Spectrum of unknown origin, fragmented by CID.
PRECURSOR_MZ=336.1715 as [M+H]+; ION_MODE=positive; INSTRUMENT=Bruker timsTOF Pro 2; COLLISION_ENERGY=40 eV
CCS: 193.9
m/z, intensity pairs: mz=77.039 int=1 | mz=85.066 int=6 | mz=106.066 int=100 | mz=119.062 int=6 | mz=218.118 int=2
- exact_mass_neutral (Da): 335.1634
- Molecular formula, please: C20H21N3O2
- How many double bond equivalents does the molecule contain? 12
- SMILES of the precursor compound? O=C(Nc1ccc(Cn2cnc3ccccc32)cc1)C1CCOCC1
- Proper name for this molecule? N-{4-[(1H-1,3-benzodiazol-1-yl)methyl]phenyl}oxane-4-carboxamide
